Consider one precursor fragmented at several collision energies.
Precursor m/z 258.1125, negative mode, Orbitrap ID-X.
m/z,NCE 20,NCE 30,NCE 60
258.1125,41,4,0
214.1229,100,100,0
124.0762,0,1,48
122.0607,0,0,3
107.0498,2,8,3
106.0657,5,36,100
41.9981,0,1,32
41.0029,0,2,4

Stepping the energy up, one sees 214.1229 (C14H16NO-) lose its lead to 106.0657 (C7H8N-).
1. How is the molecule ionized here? [M-H]-
2. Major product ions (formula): 214.1229 C14H16NO-; 124.0762 C7H10NO-; 106.0657 C7H8N-; 41.9981 CNO-
3. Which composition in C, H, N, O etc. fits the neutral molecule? C15H17NO3
4. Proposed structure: Cc1ccc(NC(=O)C2C3CCCC32)cc1C(=O)O
